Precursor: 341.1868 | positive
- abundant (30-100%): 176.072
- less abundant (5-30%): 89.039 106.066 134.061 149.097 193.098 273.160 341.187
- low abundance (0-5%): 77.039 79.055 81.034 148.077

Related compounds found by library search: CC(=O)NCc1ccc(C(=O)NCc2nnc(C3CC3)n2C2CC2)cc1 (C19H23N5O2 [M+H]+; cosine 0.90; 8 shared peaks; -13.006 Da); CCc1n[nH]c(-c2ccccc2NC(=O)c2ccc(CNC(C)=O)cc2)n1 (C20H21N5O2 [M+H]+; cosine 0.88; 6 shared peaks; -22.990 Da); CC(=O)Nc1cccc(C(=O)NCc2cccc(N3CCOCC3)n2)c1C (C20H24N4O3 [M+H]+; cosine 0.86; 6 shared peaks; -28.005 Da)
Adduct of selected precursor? [M+H]+
Possible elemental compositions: C12H26ClFN6O2 (+1.6 ppm), C20H24N2O3 (+2.4 ppm), C11H29N6O2PS (-4.4 ppm); 41 CHNOPSFCl formulas within 10 ppm
Neutral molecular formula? C20H24N2O3
Composition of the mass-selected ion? C20H25N2O3+
Identify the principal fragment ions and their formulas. 176.072 C10H10NO2+, 149.097 C10H13O+, 134.061 C8H8NO+, 106.066 C7H8N+, 89.039 C7H5+
Mass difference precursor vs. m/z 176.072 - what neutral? C10H15NO
SMILES: CC(=O)NCc1ccc(C(=O)N2CCC(C)CC2c2ccco2)cc1
Which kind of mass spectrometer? Bruker timsTOF Pro 2
Collision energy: 20/40/60 eV combined
CCS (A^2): 186.2
